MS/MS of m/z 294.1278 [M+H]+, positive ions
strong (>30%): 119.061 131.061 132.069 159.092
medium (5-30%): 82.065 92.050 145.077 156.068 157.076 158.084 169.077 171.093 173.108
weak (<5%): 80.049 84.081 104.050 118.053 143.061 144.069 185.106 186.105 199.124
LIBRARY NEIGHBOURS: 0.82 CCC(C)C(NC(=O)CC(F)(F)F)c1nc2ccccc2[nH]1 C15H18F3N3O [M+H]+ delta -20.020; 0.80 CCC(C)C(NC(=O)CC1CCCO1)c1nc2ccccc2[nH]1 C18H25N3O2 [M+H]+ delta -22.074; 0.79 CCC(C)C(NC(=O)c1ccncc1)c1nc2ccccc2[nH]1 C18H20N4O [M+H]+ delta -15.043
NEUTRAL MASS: 293.1198
CANDIDATE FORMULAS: C9H14F3N7O (-2.3 ppm), C14H19N3O2S (+2.5 ppm), C12H24NO3PS (-3.2 ppm); 27 CHNOPSFCl formulas within 10 ppm
FORMULA: C14H19N3O2S
PRECURSOR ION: C14H20N3O2S+
SMILES: c12ccccc1[nH]c(CC1CCN(S(C)(=O)=O)CC1)n2
INSTRUMENT: Bruker timsTOF Pro 2
COLLISION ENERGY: 60 eV
CCS: 162.9
